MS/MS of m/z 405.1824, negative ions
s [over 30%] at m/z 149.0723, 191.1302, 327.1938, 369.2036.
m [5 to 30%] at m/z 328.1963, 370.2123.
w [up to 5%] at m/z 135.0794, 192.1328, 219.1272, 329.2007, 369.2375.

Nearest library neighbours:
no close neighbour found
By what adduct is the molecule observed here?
[M+Cl]-
Which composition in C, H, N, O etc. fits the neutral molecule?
C19H26N6O2
Which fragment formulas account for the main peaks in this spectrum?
370.2123 C19H26N6O2-; 369.2036 C19H25N6O2-; 327.1938 C17H23N6O-; 191.1302 C10H15N4-; 149.0723 C8H9N2O-
From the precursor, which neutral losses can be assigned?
Cl (a chlorine radical) to 370.2123, ClH (hydrogen chloride) to 369.2036
What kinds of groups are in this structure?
amide; tertiary amine; benzene ring; piperidine
Structure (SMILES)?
CCc1nc(C2CCN(CC(=O)Nc3ccc(NC(C)=O)cc3)CC2)n[nH]1
Instrument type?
Bruker timsTOF Pro 2
Which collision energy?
40 eV
CCS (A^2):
207.3
